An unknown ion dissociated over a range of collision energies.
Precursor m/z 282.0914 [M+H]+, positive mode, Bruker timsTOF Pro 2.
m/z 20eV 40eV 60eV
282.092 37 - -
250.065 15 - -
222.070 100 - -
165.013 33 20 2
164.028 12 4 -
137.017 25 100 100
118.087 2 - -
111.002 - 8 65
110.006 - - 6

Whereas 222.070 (C10H12N3OS+) is the most intense fragment under gentle conditions, 137.017 (C6H5N2S+) prevails under harsh ones.
Empirical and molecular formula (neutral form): C12H15N3O3S
Resolved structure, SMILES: COC(=O)C(C)(C)NC(=O)Cc1cn2ccsc2n1
Exam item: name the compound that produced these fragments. methyl 2-(2-{imidazo[2,1-b][1,3]thiazol-6-yl}acetamido)-2-methylpropanoate
